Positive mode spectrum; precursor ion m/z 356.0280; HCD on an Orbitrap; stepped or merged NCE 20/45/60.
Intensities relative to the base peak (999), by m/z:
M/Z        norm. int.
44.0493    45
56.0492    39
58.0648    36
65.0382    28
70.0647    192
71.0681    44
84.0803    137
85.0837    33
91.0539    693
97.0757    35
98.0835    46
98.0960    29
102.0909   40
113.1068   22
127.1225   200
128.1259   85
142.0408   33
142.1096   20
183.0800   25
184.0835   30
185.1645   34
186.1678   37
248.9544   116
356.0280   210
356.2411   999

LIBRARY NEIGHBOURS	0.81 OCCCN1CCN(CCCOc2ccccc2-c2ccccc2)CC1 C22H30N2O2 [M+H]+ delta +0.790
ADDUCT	[M+H]+
FORMULA	C18H14BrNO2
PRECURSOR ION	C18H15BrNO2+
FRAGMENTS	248.9544 C11H6BrO2+, 91.0539 C7H7+, 56.0492 C3H6N+
GROUPS	amide; benzene ring; aryl bromide
SMILES	O=C(NCc1ccccc1)C1=Cc2cc(Br)ccc2OC=C1
